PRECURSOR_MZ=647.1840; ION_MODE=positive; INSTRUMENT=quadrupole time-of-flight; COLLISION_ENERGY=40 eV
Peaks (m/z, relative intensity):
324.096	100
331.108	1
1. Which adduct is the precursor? [2M+H]+
2. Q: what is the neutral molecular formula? C15H12F3N3O2
